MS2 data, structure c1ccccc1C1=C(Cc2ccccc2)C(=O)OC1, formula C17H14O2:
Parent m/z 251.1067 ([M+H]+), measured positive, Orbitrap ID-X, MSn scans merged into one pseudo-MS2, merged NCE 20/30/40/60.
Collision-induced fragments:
65.0386   0.24
91.0541   0.66 [C7H7+]
115.0542   0.54 [C9H7+]
117.0698   0.67 [C9H9+]
173.0599   0.96 [C11H9O2+]
189.0700   0.18 [C15H9+]
203.0857   0.23 [C16H11+]
204.0934   0.23 [C16H12+]
205.1014   1.00 [C16H13+]
215.0858   0.48 [C17H11+]
233.0965   0.28 [C17H13O+]
251.1073   0.23 [C17H15O2+]
